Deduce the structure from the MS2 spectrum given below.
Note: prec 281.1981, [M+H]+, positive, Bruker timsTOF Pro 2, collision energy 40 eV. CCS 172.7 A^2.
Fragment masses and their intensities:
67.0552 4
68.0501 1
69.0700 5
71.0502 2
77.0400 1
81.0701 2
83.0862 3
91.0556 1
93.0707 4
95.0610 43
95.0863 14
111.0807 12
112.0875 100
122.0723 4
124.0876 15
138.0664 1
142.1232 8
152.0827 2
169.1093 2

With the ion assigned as [M+H]+, the free molecule has mass 281.1981 - 1.0073 = 280.1908.
10 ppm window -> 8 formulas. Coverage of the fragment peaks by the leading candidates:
C11H25FN4O3 -0.9 ppm, 40%
C12H29N2O3P -2.7 ppm, 63%
C14H24N4O2 +3.2 ppm, 100%
C9H22F2N8 -9.7 ppm, 66%
In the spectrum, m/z 169.1093 is attributed to C7H13N4O+ from C14H24N4O2, which C9H22F2N8 cannot reproduce.
Formula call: C14H24N4O2 | +3.2 ppm | RDBE 5
Key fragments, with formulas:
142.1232 C8H16NO+, loss of C6H9N3O
124.0876 C6H10N3+, loss of C8H15NO2
122.0723 C6H8N3+, loss of C8H17NO2
112.0875 C5H10N3+, loss of C9H15NO2
111.0807 C7H11O+, loss of C7H14N4O
95.0863 C7H11+, loss of C7H14N4O2
95.0610 C5H7N2+, loss of C9H18N2O2
69.0700 C5H9+, loss of C9H16N4O2
67.0552 C5H7+, loss of C9H18N4O2
Matched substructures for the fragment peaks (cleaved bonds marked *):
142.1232 *CNC(C)C1CCOCC1
112.0875 *Nc1c(C)n[nH]c1C
111.0807 *C(C)C1CCOCC1
95.0610 *c1c(C)n[nH]c1C
Annotation: Cc1n[nH]c(C)c1NC(=O)CNC(C)C1CCOCC1, C14H24N4O2
